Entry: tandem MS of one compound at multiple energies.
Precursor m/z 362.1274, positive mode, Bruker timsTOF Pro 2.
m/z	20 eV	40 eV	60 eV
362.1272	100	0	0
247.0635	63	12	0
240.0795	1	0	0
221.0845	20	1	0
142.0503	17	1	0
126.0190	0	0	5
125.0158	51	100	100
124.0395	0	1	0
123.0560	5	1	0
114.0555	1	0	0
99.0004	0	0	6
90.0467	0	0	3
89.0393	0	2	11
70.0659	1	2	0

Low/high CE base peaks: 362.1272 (C18H21ClN3O3+) / 125.0158 (C7H6Cl+).
Which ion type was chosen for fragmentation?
[M+H]+
Fragment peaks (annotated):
247.0635 C13H12ClN2O+; 221.0845 C12H14ClN2+; 142.0503 C6H8NO3+; 125.0158 C7H6Cl+; 89.0393 C7H5+
Molecular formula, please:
C18H20ClN3O3
Annotated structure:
Cc1nn(Cc2ccc(Cl)cc2)c(C)c1C(=O)N1CCC(C(=O)O)C1
Common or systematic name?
1-{1-[(4-chlorophenyl)methyl]-3,5-dimethyl-1H-pyrazole-4-carbonyl}pyrrolidine-3-carboxylic acid
